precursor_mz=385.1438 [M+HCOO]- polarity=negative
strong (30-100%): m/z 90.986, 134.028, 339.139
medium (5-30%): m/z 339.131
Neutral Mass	340.1457
Formula	C16H24N2O4S
Groups	amide; sulfonamide; benzene ring
Smiles	CC(C)Oc1ccc(CCNC(=O)C2CCN(C)S2(=O)=O)cc1
Name	2-methyl-1,1-dioxo-N-{2-[4-(propan-2-yloxy)phenyl]ethyl}-1lambda6,2-thiazolidine-5-carboxamide
Instrument	Bruker timsTOF Pro 2
Collision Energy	20/40/60 eV combined
Ccs	193.2
